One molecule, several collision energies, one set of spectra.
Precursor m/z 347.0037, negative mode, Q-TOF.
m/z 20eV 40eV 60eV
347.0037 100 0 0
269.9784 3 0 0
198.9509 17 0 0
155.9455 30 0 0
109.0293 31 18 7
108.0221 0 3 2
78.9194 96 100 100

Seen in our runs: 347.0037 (C15H12BrN2O3-) tops the low-energy scan, 78.9194 (Br-) tops the high-energy scan.
{"adduct": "[M-H]-", "fragments": "198.9509 C6H4BrN2O-, 155.9455 C5H3BrN-, 109.0293 C6H5O2-, 78.9194 Br-", "formula": "C15H13BrN2O3", "smiles": "O=C(NCC1COc2ccccc2O1)c1ccncc1Br"}
